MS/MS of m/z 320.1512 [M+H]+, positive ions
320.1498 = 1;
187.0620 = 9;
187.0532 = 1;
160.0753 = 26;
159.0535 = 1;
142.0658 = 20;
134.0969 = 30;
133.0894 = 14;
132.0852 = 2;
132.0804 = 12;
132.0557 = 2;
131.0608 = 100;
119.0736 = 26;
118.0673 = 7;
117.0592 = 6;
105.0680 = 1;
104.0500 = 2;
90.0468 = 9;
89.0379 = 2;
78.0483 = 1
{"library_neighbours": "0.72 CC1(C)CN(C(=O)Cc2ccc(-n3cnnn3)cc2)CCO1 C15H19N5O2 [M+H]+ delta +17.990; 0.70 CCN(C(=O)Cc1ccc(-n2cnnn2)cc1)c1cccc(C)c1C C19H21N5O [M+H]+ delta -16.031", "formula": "C18H17N5O", "smiles": "Cc1cccc2c1N(C(=O)Cc1ccc(-n3cnnn3)cc1)CC2", "instrument": "Bruker timsTOF Pro 2", "collision_energy": "40 eV", "ccs": "190.2"}
